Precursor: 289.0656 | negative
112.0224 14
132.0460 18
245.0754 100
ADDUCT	[M-H]-
CANDIDATE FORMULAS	C22H10O (-1.0 ppm), C14H14N2O3S (+1.3 ppm), C9H15ClN6OS (+4.2 ppm), C8H15N6O2PS (+4.8 ppm), C10H20ClFO4S (-9.0 ppm); 56 CHNOPSFCl formulas within 10 ppm
FORMULA	C14H14N2O3S
FRAGMENTS	245.0754 C13H13N2OS-, 132.0460 C8H6NO-, 112.0224 C5H6NS-
SMILES	n1c(C)sc(C(=O)Nc2cccc(CC(=O)O)c2)c1C
INSTRUMENT	Bruker timsTOF Pro 2
COLLISION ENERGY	20 eV
CCS	170.2
